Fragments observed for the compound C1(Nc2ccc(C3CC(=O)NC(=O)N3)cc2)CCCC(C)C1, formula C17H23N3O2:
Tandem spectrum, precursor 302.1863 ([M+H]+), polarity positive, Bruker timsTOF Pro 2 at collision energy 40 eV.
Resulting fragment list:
**major (over 30%)** 146.0605
**moderate (5 to 30%)** 206.0931, 163.0870, 147.0575, 121.0774, 120.0810, 118.0653, 97.1018
**minor (up to 5%)** 122.0604, 94.0655, 91.0546
